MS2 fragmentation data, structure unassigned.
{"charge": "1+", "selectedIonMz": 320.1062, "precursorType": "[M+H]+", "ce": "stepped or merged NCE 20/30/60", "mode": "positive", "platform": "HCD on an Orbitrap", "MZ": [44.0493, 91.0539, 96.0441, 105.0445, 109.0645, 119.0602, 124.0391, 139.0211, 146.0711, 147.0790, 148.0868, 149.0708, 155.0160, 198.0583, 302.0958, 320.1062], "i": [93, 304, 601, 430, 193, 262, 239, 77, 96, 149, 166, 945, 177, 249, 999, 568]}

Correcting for [M+H]+, the parent compound comes out at 320.1062 - 1.0073 = 319.0989 Da.
Got 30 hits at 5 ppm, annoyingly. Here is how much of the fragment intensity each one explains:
C15H17N3O3S -0.4 ppm, 100%
C13H11F2N7O -1.2 ppm, 94%
C9H18N7O2PS +2.8 ppm, 80%
C12H18FN3O4S -4.0 ppm, 80%
For C15H17N3O3S, m/z 139.0211 corresponds to C7H7OS+; C13H11F2N7O offers no such fragment.
Record: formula C15H17N3O3S; mass accuracy -0.4 ppm; RDBE 9; chosen by fragment support.
Fragment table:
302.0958 C15H16N3O2S+, loss of water (H2O)
198.0583 C9H12NO2S+, loss of C6H6N2O
155.0160 C7H7O2S+, loss of C8H11N3O
149.0708 C8H9N2O+, loss of C7H9NO2S
148.0868 C8H10N3+, loss of C7H8O3S
147.0790 C8H9N3+, loss of C7H9O3S
119.0602 C7H7N2+, loss of C8H11NO3S
105.0445 C6H5N2+, loss of C9H13NO3S
91.0539 C7H7+, loss of C8H11N3O3S
Fragment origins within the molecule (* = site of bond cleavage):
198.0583 *CCNS(=O)(=O)c1ccc(C)cc1
155.0160 *S(=O)(=O)c1ccc(C)cc1
149.0708 *CCNC(=O)c1ccccn1
91.0539 *c1ccc(C)cc1
All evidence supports C15H17N3O3S with the connectivity Cc1ccc(S(=O)(=O)NCCNC(=O)c2ccccn2)cc1.
